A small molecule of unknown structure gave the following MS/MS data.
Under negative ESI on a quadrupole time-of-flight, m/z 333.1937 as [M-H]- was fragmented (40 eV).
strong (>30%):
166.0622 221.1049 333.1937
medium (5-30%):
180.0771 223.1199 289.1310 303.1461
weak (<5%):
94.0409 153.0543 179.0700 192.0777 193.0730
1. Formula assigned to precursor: C17H25N4O3-
2. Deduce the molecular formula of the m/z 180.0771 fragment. C8H10N3O2-
3. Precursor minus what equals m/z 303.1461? C2H6
4. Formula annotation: C17H26N4O3
5. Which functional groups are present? ester, amide, piperidine
6. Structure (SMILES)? [nH]1nc(C(=O)OCC)nc1C1CCN(C(=O)C(C)(C=C)CC)CC1
